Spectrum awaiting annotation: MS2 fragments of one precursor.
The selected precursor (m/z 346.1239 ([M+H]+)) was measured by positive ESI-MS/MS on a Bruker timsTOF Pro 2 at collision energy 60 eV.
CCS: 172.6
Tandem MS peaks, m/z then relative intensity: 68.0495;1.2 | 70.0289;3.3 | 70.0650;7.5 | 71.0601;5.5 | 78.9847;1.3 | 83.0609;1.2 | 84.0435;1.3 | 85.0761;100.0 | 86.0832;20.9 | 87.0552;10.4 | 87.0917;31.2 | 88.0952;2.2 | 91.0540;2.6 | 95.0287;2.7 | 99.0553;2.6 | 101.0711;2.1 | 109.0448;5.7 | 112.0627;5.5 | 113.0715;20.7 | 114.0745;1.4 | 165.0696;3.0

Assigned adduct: [M+H]+. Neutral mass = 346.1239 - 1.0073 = 345.1166 Da.
Formula: C14H20FN3O4S, +2.2 ppm, RDBE 6 (one of 71 candidates at 10 ppm).
Given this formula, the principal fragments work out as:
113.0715 C5H9N2O+, loss of C9H12FNO3S
112.0627 C5H8N2O+, loss of C9H13FNO3S
109.0448 C7H6F+, loss of C7H15N3O4S; fluorobenzyl
87.0917 C4H11N2+, loss of C10H10FNO4S
87.0552 C3H7N2O+, loss of C11H14FNO3S
85.0761 C4H9N2+, loss of C10H12FNO4S
70.0650 C4H8N+, loss of C10H13FN2O4S
Substructure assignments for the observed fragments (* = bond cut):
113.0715 *C(=O)N1CCN(*)CC1
112.0627 *C(=O)N1CCN(*)CC1
87.0917 *N1CCN(*)CC1
85.0761 *N1CCN(*)CC1
With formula C14H20FN3O4S, the structure that explains the spectrum is CS(=O)(=O)N1CCN(C(=O)NCCOc2ccc(F)cc2)CC1.
